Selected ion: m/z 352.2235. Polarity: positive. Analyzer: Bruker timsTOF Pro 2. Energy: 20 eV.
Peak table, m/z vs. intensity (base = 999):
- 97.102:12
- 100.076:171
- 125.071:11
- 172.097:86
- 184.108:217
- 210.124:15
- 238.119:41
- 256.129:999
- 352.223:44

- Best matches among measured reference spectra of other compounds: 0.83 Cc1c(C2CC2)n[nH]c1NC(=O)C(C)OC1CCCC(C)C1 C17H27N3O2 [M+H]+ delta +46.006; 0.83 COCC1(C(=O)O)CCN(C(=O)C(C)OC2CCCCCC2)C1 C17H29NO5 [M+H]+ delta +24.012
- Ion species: [M+H]+
- Chemical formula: C18H29N3O4
- Index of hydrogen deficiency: 6
- Give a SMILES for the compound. COC1CC(c2nnc(C)o2)N(C(=O)C(C)OC2CCCC(C)C2)C1
- Known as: 1-[(2R,4R)-4-methoxy-2-(5-methyl-1,3,4-oxadiazol-2-yl)pyrrolidin-1-yl]-2-[(3-methylcyclohexyl)oxy]propan-1-one
